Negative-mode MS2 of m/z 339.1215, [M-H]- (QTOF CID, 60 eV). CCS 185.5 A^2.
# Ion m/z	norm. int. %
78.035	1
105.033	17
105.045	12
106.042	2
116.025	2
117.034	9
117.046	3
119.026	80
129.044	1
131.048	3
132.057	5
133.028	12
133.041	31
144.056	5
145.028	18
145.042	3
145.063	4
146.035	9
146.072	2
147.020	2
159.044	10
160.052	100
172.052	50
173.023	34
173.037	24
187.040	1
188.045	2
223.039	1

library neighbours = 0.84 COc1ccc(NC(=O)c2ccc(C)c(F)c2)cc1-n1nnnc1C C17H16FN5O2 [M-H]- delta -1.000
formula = C16H16N6O3
fragments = 172.052 C9H6N3O-; 160.052 C8H6N3O-; 144.056 C8H6N3-; 133.041 C7H5N2O-; 133.028 C8H5O2-; 119.026 C6H3N2O-; 105.045 C6H5N2-; 105.033 C7H5O-
smiles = COc1ccc(NC(=O)c2cccnc2OC)cc1-n1nnnc1C
